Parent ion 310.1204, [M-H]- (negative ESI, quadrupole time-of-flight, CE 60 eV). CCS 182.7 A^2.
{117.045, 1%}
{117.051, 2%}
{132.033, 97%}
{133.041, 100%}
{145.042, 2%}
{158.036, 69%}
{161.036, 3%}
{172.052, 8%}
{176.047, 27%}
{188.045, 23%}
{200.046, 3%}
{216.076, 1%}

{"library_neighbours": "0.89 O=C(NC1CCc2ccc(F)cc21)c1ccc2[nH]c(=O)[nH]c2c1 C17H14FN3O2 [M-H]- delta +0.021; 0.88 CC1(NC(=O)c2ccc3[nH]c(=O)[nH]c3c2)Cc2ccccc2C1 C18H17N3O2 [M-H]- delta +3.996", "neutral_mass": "311.1270", "formula": "C17H17N3O3", "rdbe": "11", "smiles": "C(O)(CNC(=O)c1ccc2[nH]c(=O)[nH]c2c1)Cc1ccccc1"}
